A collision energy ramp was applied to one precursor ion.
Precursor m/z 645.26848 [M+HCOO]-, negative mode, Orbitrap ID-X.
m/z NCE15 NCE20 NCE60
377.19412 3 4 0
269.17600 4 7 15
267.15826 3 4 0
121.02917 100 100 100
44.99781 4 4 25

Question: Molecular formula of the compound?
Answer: C36H40O8
Question: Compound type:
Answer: Diterpenoids
Question: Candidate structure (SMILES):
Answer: CC(=O)OC12CC(C)C(OC(=O)c3ccccc3)C1C=C(C)C(OC(=O)c1ccccc1)CC(=O)C(C)(C)C=CC(C)C2=O
